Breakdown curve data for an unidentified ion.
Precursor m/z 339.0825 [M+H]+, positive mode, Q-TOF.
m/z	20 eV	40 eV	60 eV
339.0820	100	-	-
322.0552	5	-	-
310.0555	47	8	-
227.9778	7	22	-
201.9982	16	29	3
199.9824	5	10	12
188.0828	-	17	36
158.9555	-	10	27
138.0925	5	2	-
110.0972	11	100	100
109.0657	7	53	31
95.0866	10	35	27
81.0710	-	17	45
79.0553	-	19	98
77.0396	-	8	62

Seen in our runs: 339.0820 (C14H20BrN4O+) tops the low-energy scan, 110.0972 (C7H12N+) tops the high-energy scan.
Q: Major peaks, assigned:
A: 310.0555 C13H17BrN3O+; 227.9778 C7H7BrN3O+; 201.9982 C6H9BrN3+; 199.9824 C6H7BrN3+; 188.0828 C10H10N3O+; 158.9555 C4H4BrN2+; 110.0972 C7H12N+; 109.0657 C7H9O+
Q: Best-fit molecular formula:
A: C14H19BrN4O
Q: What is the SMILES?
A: O=C(C1NCC12CCCC2)N1CCn2ncc(Br)c2C1
